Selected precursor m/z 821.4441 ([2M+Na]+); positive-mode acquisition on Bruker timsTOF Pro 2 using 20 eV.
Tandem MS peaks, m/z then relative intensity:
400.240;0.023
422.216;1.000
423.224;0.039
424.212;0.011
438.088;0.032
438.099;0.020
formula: C21H29N5O3
rdbe: 10
